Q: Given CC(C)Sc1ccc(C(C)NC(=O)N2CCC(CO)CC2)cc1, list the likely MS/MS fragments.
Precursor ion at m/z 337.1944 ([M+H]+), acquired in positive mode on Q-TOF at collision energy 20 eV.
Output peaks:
Dominant (over 30%): 179.090 [C11H15S+]
Intermediate (5 to 30%): 137.043 [C8H9S+] 142.087 [C7H12NO2+] 159.113 [C7H15N2O2+] 337.195 [C18H29N2O2S+]
Minor (up to 5%): 116.108 [C6H14NO+] 185.129 [C9H17N2O2+]
Ion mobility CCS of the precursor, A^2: 191.5
